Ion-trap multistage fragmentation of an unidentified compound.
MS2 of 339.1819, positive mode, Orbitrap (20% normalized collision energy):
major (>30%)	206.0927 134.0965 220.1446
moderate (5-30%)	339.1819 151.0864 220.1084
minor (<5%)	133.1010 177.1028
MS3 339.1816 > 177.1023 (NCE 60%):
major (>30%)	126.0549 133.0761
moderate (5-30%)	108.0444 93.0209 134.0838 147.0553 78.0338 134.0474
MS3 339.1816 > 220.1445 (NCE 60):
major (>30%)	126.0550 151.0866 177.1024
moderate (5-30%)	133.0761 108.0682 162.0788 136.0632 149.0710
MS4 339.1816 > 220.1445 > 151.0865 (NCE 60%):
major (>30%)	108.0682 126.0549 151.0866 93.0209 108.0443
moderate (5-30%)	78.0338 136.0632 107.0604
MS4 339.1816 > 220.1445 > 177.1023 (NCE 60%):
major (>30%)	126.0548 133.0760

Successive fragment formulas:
C19H23N4O2+ -(C9H10N2O)-> C10H13N2O+
Adduct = [M+H]+
Formula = C19H22N4O2
Smiles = CNC(=O)c1ccc(C(=O)N2CCN(C)CC2c2ccccc2)cn1
